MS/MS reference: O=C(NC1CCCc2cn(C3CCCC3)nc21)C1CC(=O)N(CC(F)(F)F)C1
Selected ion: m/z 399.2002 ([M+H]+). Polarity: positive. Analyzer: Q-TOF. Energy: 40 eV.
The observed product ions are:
30-100%: 189.1390 [C12H17N2+], 121.0765 [C7H9N2+] | 0-5%: 94.0657 [C6H8N+]
CCS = 187.3
